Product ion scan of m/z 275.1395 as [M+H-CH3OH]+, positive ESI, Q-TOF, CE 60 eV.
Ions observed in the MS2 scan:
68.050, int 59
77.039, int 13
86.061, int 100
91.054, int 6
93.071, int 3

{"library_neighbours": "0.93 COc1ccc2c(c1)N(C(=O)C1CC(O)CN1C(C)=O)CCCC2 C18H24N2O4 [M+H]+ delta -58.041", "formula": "C16H22N2O4", "precursor_ion": "C15H19N2O3+", "smiles": "O=C(C)N1CC(O)CC1C(=O)NCc1ccccc1COC", "name": "(2R,4R)-1-acetyl-4-hydroxy-N-{[2-(methoxymethyl)phenyl]methyl}pyrrolidine-2-carboxamide"}
